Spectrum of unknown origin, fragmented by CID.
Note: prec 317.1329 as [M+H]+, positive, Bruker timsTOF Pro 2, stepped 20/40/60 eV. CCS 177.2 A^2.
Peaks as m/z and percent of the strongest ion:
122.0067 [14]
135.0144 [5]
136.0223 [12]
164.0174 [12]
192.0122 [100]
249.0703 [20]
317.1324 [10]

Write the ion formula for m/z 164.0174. C8H6NOS+
Which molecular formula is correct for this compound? C17H20N2O2S
Which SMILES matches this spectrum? CC(C1CC1)N(C(=O)c1ccc2c(c1)SCC(=O)N2)C1CC1
